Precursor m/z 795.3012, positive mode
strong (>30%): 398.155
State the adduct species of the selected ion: [2M+H]+. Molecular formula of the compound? C21H23N3O3S. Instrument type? Bruker timsTOF Pro 2. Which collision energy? 20 eV. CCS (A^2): 273.6.
